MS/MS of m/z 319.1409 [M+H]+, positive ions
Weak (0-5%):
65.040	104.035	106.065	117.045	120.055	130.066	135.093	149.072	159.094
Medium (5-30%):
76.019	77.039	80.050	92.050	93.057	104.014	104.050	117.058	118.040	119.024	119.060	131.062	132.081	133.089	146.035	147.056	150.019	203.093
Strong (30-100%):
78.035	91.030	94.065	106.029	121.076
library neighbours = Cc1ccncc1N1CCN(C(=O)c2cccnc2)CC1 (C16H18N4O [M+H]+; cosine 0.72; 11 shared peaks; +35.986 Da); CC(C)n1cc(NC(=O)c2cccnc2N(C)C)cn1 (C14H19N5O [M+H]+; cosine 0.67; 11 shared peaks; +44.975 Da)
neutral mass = 318.1328
formula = C15H18N4O4
fragments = 121.076 C7H9N2+, 119.060 C7H7N2+, 106.029 C6H4NO+, 91.030 C5H3N2+, 78.035 C5H4N+
smiles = CC(NC(=O)c1ccnc(C(=O)O)c1)c1nc(C(C)(C)C)no1
instrument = Bruker timsTOF Pro 2
collision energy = 60 eV
ccs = 187.1
